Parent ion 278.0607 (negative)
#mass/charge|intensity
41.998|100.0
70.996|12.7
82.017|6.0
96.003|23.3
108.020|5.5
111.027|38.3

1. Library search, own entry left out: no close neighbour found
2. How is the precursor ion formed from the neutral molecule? [M-H]-
3. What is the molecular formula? C12H13N3O3S
4. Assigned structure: Cc1cc(C(=O)Nc2cnn(CC(=O)O)c2)sc1C
5. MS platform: Orbitrap ID-X
6. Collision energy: NCE 60
